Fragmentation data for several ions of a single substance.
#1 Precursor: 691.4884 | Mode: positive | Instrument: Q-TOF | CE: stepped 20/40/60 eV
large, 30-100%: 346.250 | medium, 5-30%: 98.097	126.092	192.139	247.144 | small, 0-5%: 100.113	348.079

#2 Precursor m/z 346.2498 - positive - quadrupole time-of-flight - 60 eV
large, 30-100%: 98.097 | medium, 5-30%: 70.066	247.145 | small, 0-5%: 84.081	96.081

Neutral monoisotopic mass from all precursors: 345.2406 from 691.4884 as [2M+H]+, 345.2425 from 346.2498 as [M+H]+.
FORMULA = C20H31N3O2
FRAGMENTS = from the [2M+H]+ precursor, 346.250 C20H32N3O2+, 247.144 C14H19N2O2+, 192.139 C12H18NO+, 126.092 C7H12NO+, 98.097 C6H12N+
SMILES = CC1CCCCN1C(=O)NCc1ccc(OC2CCN(C)CC2)cc1
